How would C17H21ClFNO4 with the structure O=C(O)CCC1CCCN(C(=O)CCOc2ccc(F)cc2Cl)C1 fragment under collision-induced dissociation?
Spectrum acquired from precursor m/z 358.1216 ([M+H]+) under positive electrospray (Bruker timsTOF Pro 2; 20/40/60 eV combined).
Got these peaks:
81.0702 21 C6H9+
95.0859 45 C7H11+
96.0812 354 C6H10N+
123.0810 24
128.9908 22 C6H3ClF+
138.0916 45 C8H12NO+
140.1076 999 C8H14NO+
158.1182 84 C8H16NO2+
159.0011 79 C7H5ClFO+
166.0871 21
212.1286 152 C11H18NO3+
358.1226 540 C17H22ClFNO4+
